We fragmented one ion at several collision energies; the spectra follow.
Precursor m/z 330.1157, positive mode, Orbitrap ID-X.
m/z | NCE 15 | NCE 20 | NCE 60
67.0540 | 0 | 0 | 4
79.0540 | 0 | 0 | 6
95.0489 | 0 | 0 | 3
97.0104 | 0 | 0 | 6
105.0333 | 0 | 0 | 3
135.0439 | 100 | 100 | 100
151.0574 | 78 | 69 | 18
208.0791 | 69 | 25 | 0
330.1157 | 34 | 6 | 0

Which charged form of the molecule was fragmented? [M+H]+. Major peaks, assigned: 208.0791 C11H14NOS+, 151.0574 C9H11S+, 135.0439 C8H7O2+. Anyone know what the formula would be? C18H19NO3S. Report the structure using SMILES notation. c1cc(CNC(=O)C2(c3cccs3)CCCC2)cc2c1OCO2.
